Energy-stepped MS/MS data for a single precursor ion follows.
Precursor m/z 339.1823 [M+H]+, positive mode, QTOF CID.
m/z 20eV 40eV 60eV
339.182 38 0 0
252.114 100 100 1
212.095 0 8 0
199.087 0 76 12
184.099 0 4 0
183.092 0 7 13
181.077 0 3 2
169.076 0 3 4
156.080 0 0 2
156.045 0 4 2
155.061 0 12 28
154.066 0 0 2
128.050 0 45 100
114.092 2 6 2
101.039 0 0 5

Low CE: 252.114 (C15H14N3O+) most intense. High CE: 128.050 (C9H6N+) most intense.
Fragmentation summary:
252.114 C15H14N3O+, 199.087 C12H11N2O+, 183.092 C12H11N2+, 155.061 C10H7N2+, 128.050 C9H6N+
Predicted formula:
C19H22N4O2
SMILES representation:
N#CCCN(CCN1CCOCC1)C(=O)c1nccc2ccccc12
Compound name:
N-(2-cyanoethyl)-N-[2-(morpholin-4-yl)ethyl]isoquinoline-1-carboxamide
